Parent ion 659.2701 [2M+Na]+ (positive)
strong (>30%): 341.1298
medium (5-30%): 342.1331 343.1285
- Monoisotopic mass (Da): 318.1402
- Elemental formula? C17H22N2O2S
- MS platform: Bruker timsTOF Pro 2
- Which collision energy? stepped 20/40/60 eV
- Collision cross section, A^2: 262.8
